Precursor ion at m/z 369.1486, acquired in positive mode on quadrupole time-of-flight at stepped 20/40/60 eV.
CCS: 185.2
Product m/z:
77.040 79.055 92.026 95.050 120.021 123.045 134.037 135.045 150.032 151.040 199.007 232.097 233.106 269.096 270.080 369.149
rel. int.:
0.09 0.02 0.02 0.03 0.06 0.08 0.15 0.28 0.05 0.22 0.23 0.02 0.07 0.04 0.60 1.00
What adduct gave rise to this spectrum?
[M+H]+
What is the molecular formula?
C17H24N2O5S
Molecular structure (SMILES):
O=C(c1cc(S(=O)(=O)N(CC)CC)ccc1OC)N1C2COCC1C2
